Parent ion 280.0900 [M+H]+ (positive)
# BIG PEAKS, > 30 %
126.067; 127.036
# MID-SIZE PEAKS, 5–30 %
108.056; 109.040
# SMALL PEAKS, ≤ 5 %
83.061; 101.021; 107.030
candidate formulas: C13H11F2N3O2 (+2.8 ppm), C7H13F4N3O4 (-5.4 ppm), C16H10FN3O (+6.9 ppm), C9H17ClF3NO3 (-7.8 ppm); 26 CHNOPSFCl formulas within 10 ppm
formula: C13H11F2N3O2
precursor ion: C13H12F2N3O2+
fragments: 127.036 C7H5F2+, 83.061 C4H7N2+
groups: amide, benzene ring, pyrimidine, aryl fluoride
smiles: c1(F)cc(CC(=O)Nc2cc(C)[nH]c(=O)n2)ccc1F
instrument: Bruker timsTOF Pro 2
collision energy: 40 eV
ccs: 163.9
